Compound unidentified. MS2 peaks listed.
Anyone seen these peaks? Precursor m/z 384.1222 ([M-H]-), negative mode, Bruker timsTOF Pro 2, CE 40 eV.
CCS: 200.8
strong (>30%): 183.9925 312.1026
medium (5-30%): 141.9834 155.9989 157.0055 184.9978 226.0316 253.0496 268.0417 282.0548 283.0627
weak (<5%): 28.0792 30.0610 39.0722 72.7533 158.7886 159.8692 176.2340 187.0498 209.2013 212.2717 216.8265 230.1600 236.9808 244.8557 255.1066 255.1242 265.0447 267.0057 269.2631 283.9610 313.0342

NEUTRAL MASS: 385.1292
PRECURSOR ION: C18H23ClNO6-
FRAGMENTS: 312.1026 C15H19ClNO4-, 282.0548 C13H13ClNO4-, 183.9925 C8H5ClO3-, 157.0055 C7H6ClO2-, 155.9989 C7H5ClO2-
FORMULA: C18H24ClNO6
RDBE: 7
GROUPS: carboxylic acid; amide; methoxy; benzene ring; aryl chloride
SMILES: CCOc1c(Cl)cc(C(=O)N(CCC(=O)O)C2CCOCC2)cc1OC
NAME: 3-[1-(3-chloro-4-ethoxy-5-methoxyphenyl)-N-(oxan-4-yl)formamido]propanoic acid
